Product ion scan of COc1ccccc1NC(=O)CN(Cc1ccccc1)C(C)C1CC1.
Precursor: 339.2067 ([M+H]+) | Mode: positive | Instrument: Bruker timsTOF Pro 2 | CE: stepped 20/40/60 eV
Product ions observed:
91.054 | 999 C7H7+; 271.145 | 417 C16H19N2O2+; 120.081 | 393 C8H10N+; 188.144 | 155 C13H18N+; 339.206 | 103 C21H27N2O2+; 214.123 | 102 C14H16NO+; 124.076 | 33 C7H10NO+; 69.070 | 24 C5H9+
Collision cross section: 185.7
